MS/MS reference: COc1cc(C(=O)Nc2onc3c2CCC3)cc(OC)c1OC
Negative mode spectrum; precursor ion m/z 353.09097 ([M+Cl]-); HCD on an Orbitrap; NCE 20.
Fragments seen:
<peak_mz>41.99800 124.03979 289.08124 317.11401</peak_mz>
<abundance>5 13 5 100</abundance>
